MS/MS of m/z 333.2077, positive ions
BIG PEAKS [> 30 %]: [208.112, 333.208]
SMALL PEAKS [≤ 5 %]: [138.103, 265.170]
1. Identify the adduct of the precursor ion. [M+H]+
2. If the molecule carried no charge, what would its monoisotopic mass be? 332.2001
3. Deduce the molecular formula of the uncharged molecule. C21H24N4
4. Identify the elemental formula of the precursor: C21H25N4+
5. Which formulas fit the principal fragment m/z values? 208.112 C15H14N+
6. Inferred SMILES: n1(CC)c2ccccc2c2cc(CNCCCn3ccnc3)ccc21
7. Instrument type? Orbitrap ID-X
8. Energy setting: NCE 20%
